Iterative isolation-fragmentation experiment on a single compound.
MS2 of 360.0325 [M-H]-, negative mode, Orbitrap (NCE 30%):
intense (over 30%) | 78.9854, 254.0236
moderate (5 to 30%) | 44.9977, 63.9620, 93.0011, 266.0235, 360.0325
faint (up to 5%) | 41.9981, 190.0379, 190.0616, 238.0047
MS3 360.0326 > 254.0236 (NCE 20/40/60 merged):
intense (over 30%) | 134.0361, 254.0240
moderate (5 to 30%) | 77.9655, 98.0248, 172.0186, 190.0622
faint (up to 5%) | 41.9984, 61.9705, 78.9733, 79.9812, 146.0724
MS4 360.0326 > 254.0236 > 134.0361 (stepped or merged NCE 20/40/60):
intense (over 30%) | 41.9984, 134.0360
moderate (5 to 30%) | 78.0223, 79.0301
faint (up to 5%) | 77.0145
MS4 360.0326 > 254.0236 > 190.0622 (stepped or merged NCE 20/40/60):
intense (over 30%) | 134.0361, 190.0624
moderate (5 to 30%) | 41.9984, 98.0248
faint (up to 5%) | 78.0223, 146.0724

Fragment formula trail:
C12H14N3O6S2- -(C3H6O2S)-> C9H8N3O4S-
Which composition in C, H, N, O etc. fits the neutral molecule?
C12H15N3O6S2
Q: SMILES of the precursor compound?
CS(=O)(=O)CCNS(=O)(=O)c1ccc(N2C(=O)CCC2=O)nc1
